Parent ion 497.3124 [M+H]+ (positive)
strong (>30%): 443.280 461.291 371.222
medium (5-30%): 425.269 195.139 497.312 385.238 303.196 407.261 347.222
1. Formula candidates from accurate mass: C16H40F4N10OS (+1.6 ppm), C23H40F4N4O3 (+3.0 ppm), C27H44O8 (+3.0 ppm), C21H45FN6O2S2 (+4.4 ppm); 55 CHNOPSFCl formulas within 5 ppm
2. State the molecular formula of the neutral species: C27H44O8
3. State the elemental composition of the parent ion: C27H45O8+
4. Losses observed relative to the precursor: H4O2 (two waters) to 461.291
5. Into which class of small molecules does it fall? Steroids and steroid derivatives / Bile acids, alcohols and derivatives
6. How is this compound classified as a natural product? Terpenoids > Steroids > Ecdysteroids
7. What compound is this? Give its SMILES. CC(O)(CO)CCC(O)C(C)(O)C1CCC2(O)C3=CC(=O)C4CC(O)C(O)CC4(C)C3CCC12C
8. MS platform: Orbitrap ID-X
9. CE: NCE 15%
